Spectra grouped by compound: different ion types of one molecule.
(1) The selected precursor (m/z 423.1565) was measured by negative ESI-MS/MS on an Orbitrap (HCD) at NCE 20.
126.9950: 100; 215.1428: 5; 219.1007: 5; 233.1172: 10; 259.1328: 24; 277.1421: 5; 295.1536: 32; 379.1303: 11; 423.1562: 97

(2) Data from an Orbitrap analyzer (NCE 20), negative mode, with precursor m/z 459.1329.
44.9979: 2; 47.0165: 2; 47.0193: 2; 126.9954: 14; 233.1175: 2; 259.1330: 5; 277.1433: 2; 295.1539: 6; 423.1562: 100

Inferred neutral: 424.1638 from 423.1565 as [M-H]-; 424.1635 from 459.1329 as [M+Cl]-
- Molecular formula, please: C22H29ClO6
- Give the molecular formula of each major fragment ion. from the [M-H]- precursor, 379.1303 C20H24ClO5-, 295.1536 C16H23O5-, 259.1328 C16H19O3-, 233.1172 C14H17O3-, 126.9950 C6H4ClO-
- Class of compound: Lipids and lipid-like molecules > Fatty Acyls > Eicosanoids
- Give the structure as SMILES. C1C(O)C(C=CC(O)COc2cccc(Cl)c2)C(CC=CCCCC(=O)O)C1O
